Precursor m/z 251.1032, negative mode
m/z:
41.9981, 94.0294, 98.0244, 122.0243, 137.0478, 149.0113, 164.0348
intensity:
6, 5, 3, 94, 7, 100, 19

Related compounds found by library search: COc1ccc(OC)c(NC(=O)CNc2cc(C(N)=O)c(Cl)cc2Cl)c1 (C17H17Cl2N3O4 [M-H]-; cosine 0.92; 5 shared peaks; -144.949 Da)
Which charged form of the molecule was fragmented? [M-H]-
Candidate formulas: C10H18F2N2OS (-1.2 ppm), C7H17ClN6O2 (+1.3 ppm), C12H16N2O4 (-2.1 ppm), C12H19ClF2O (+4.9 ppm); 6 CHNOPSFCl formulas within 5 ppm
Elemental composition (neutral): C12H16N2O4
Note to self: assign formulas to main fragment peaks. 164.0348 C8H6NO3-, 137.0478 C7H7NO2-, 41.9981 CNO-
SMILES: COc1ccc(OC)c(NC(=O)CNC(C)=O)c1
Instrument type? Orbitrap ID-X
Which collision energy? NCE 60
